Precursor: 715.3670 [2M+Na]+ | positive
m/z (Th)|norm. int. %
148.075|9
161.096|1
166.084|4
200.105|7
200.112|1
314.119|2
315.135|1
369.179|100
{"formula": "C19H26N2O4", "rdbe": "8", "smiles": "CC1CC(C(=O)O)CN(C(=O)NCc2ccccc2OCC2CC2)C1", "instrument": "Bruker timsTOF Pro 2", "collision_energy": "60 eV", "ccs": "254.6"}
